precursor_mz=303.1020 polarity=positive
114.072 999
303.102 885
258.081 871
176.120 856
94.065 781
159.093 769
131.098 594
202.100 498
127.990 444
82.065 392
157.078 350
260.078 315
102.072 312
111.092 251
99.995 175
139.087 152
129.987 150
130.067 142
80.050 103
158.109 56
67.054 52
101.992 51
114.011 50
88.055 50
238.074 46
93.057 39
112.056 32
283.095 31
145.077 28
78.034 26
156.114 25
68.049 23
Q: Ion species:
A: [M+H]+
Q: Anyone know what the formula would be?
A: C12H16ClFN4O2
Q: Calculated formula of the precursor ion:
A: C12H17ClFN4O2+
Q: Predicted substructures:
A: amide, tertiary amine, pyrrolidine, aryl chloride
Q: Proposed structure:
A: NC(=O)CN1CC(F)CC1CNC(=O)c1cc(Cl)c[nH]1
Q: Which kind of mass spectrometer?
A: Bruker timsTOF Pro 2
Q: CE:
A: stepped 20/40/60 eV
Q: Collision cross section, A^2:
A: 167.4
